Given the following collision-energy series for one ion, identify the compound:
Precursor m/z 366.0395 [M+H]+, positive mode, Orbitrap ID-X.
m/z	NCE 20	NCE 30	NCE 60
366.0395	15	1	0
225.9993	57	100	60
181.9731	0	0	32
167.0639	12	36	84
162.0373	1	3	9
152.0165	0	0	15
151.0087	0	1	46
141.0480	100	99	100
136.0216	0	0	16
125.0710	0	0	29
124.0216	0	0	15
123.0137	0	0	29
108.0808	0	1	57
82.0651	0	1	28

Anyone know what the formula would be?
C15H15N3O2S3
Annotated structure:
Cc1cc(C)nc(SCCS(=O)(=O)c2nc3ccccc3s2)n1
